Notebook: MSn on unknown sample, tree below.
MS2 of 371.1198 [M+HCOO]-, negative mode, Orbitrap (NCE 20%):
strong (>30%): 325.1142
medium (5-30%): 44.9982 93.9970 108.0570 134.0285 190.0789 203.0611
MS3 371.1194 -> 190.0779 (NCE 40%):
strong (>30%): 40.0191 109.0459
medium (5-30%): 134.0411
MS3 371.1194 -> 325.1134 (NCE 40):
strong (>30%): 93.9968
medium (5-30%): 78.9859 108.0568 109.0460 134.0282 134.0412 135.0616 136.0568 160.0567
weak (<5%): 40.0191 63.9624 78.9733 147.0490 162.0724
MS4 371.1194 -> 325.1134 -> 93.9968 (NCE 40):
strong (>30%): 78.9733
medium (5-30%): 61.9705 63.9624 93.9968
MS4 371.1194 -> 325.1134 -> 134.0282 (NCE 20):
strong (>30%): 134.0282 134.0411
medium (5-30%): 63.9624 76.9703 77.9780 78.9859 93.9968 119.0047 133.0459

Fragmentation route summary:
C15H20FN4O4S- -(C5H11NO4S)-> C10H9FN3-
C15H20FN4O4S- -(CH2O2)-> C14H18FN4O2S- -(C13H14FN3)-> CH4NO2S-
C15H20FN4O4S- -(CH2O2)-> C14H18FN4O2S- -(C10H10FN3)-> C4H8NO2S-
formula: C14H19FN4O2S
smiles: Cc1cc(F)ccc1Cn1cc(C(C)(C)NS(C)(=O)=O)nn1
